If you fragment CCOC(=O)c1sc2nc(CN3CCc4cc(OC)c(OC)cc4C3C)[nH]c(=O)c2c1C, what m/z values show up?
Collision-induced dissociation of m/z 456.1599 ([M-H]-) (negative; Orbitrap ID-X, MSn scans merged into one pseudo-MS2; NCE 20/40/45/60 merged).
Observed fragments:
[251.049|100 [C11H11N2O3S-] 179.028|56 [C8H7N2OS-] 178.020|39 [C8H6N2OS-] 65.998|15 456.161|15 [C23H26N3O5S-] 162.997|14 [C7H3N2OS-] 250.041|8 175.063|7 [C10H9NO2-] 136.994|6 135.002|4 [C6H3N2S-] 138.002|4 223.018|4 [C9H7N2O3S-] 190.087|4 [C11H12NO2-] 70.996|4 177.013|3 [C8H5N2OS-] 110.007|3]
